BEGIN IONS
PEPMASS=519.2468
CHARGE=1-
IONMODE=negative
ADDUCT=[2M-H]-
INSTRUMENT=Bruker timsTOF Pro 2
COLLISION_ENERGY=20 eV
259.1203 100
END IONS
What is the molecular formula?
C13H16N4O2
Formula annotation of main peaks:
259.1203 C13H15N4O2-
